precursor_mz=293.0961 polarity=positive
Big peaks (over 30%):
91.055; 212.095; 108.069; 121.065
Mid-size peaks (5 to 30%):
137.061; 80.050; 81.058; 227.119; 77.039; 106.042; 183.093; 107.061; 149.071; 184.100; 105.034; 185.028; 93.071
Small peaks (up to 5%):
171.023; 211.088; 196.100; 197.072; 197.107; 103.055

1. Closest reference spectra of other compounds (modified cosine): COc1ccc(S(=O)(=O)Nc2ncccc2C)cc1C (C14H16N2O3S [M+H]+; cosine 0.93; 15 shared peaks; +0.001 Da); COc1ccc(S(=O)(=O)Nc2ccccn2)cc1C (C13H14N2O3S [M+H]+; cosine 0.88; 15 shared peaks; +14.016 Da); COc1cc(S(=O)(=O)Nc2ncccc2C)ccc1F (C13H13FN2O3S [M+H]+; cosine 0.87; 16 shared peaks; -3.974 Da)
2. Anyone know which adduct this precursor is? [M+H]+
3. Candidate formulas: C6H18ClFN6O2S (+1.3 ppm), C14H16N2O3S (+2.3 ppm), C10H15F2N4O2P (-4.3 ppm), C8H18F2N2O5S (-5.6 ppm), C8H17N6O2PS (+5.8 ppm); 46 CHNOPSFCl formulas within 10 ppm
4. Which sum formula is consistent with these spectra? C14H16N2O3S
5. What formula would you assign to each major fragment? 121.065 C8H9O+, 108.069 C6H8N2+, 91.055 C7H7+
6. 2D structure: COc1ccc(S(=O)(=O)Nc2cc(C)ccn2)cc1C
7. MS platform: Bruker timsTOF Pro 2
8. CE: 40 eV
9. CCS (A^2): 167.5
